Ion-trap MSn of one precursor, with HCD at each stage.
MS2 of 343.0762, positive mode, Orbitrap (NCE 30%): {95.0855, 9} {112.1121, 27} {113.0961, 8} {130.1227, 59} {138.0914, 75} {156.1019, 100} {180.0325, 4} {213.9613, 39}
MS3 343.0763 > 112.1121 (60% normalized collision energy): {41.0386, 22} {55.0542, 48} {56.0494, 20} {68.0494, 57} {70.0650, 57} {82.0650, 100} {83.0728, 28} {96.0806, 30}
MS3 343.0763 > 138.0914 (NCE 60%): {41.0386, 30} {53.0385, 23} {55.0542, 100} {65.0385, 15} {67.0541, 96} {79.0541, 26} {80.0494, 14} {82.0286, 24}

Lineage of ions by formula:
C13H20BrN4O2+ -(C6H6BrN3O2)-> C7H14N+
C13H20BrN4O2+ -(C5H8BrN3O)-> C8H12NO+
Adduct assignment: [M+H]+
Elemental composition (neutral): C13H19BrN4O2
Top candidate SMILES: CC1(C)CN(C(=O)NCc2ncc(Br)cn2)CCC1O
